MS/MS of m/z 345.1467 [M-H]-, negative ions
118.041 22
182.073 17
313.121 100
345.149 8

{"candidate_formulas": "C19H18N6O (-0.7 ppm), C17H23N4O2P (-5.4 ppm), C18H25ClF2O2 (+8.3 ppm); 63 CHNOPSFCl formulas within 10 ppm", "formula": "C19H18N6O", "name": "2-[(2S,4R)-4-methoxy-2-[4-(pyridin-3-yl)-1H-imidazol-2-yl]pyrrolidin-1-yl]pyridine-3-carbonitrile", "smiles": "COC1CC(c2nc(-c3cccnc3)c[nH]2)N(c2ncccc2C#N)C1", "instrument": "Bruker timsTOF Pro 2", "collision_energy": "20 eV", "ccs": "196.8"}
